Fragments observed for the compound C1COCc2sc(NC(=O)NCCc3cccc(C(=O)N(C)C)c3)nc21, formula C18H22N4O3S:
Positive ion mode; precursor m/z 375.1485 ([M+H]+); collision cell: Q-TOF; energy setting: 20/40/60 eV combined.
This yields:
127.0333, 61.6 [C5H7N2S+]
139.0332, 20.5 [C6H7N2S+]
148.0764, 39.3 [C9H10NO+]
153.0125, 19.7 [C6H5N2OS+]
157.0439, 47.0 [C6H9N2OS+]
176.1078, 24.8 [C11H14NO+]
183.0231, 29.7
193.1342, 100.0 [C11H17N2O+]
CCS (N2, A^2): 184.4
